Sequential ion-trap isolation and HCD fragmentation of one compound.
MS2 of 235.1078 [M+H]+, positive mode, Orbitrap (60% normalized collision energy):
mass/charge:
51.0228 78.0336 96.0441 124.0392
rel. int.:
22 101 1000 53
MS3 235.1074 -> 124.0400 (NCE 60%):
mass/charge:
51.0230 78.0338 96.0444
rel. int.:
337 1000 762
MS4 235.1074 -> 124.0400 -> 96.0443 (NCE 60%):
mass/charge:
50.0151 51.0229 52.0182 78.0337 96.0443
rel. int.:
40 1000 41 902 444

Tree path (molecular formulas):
C12H15N2O3+ -(C6H9NO)-> C6H6NO2+ -(CO)-> C5H6NO+
Q: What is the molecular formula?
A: C12H14N2O3
Q: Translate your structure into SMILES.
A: O=C(O)C1CCCN(C(=O)c2ccccn2)C1
